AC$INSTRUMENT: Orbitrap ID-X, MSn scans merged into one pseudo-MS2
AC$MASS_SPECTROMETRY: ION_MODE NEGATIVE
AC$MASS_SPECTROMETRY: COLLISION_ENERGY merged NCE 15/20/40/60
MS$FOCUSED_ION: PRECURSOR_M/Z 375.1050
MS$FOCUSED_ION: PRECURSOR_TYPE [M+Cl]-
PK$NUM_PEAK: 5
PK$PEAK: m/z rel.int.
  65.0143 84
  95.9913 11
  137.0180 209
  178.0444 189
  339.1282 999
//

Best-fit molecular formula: C18H20N4OS
Composition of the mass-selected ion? C18H20ClN4OS-
Give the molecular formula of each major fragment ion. 339.1282 C18H19N4OS-; 178.0444 C8H8N3S-; 65.0143 C3HN2-
Proposed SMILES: Cc1nc(C)c(-c2cc(C(=O)NCCCc3ccccc3)n[nH]2)s1
